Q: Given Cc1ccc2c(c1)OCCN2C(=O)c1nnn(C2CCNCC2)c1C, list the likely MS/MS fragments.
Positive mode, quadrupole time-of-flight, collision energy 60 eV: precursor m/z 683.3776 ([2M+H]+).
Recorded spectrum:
S (> 30 %)	231.113, 190.087, 84.082 [C5H10N+]
M (5–30 %)	342.192 [C18H24N5O2+], 193.107, 125.107, 82.067 [C5H8N+]
CCS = 261.4
